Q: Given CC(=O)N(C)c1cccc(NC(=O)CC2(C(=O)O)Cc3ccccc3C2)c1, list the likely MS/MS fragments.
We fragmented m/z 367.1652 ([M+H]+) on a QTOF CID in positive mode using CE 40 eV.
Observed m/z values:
Medium (5–30 %): 279.1496, 321.1606. Strong (> 30 %): 123.0926, 129.0707, 131.0862, 149.0719, 165.1030, 191.0823.
